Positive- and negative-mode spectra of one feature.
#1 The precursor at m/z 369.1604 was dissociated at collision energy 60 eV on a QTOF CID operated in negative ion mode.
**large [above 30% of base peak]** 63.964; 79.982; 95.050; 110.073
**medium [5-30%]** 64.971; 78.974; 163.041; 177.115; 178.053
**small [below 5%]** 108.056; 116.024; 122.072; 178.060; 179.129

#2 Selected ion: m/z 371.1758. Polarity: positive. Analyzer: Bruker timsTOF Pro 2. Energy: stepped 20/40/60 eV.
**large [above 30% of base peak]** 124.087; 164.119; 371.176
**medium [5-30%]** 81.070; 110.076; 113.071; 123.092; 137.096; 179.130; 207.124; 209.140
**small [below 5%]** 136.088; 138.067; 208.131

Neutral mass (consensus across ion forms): 370.1677 from 369.1604 as [M-H]-, 370.1685 from 371.1758 as [M+H]+
Give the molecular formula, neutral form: C16H26N4O4S. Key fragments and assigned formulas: from the [M-H]- precursor, 178.053 C6H12NO3S-; 110.073 C5H8N3-; 79.982 H2NO2S-; 78.974 HNO2S-; 63.964 O2S-. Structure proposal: Cc1cc(N2CCCC(NS(=O)(=O)CC3CCCCO3)C2=O)n(C)n1.
